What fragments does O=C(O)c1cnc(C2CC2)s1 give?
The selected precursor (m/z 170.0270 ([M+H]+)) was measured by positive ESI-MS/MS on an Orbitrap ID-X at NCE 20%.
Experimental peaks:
170.0272: 100 | 126.0370: 11 | 98.0057: 3
